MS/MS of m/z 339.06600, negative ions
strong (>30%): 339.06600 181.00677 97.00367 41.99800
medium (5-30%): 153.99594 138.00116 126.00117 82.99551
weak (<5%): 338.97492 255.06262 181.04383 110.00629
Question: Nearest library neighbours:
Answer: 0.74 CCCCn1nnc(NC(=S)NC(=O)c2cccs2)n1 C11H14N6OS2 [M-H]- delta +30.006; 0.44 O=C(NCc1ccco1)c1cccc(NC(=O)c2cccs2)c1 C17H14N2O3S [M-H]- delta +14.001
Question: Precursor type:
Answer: [M-H]-
Question: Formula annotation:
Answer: C15H12N6O2S
Question: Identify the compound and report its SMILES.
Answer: o1nc(-c2ccc3nnn(C)c3c2)nc1CNC(=O)c1cccs1
Question: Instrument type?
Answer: Orbitrap ID-X
Question: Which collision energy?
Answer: merged NCE 15/20/30/60
